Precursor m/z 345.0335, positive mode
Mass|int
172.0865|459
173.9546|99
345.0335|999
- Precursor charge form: [M+H]+
- Formula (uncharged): C15H13BrN4O
- Key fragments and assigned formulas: 173.9546 C5H5BrNO+, 172.0865 C10H10N3+
- Groups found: nitrile; pyridine; pyrrolidine; aryl bromide
- Structure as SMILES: N#Cc1cc(N2CCC(Oc3ccncc3Br)C2)ccn1
- Name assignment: 4-{3-[(3-bromopyridin-4-yl)oxy]pyrrolidin-1-yl}pyridine-2-carbonitrile
- MS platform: Orbitrap ID-X
- Collision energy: NCE 20
